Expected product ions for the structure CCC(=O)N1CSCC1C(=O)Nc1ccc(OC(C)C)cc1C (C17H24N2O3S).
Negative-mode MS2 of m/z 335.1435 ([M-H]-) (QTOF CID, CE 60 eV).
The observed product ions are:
#1 '84.975': 64 = C3HOS-
#2 '92.050': 189 = C6H6N-
#3 '98.061': 40 = C5H8NO-
#4 '120.045': 391 = C7H6NO-
#5 '121.054': 756 = C7H7NO-
#6 '132.047': 84 = C8H6NO-
#7 '148.041': 1000 = C8H6NO2-
CCS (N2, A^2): 187.4
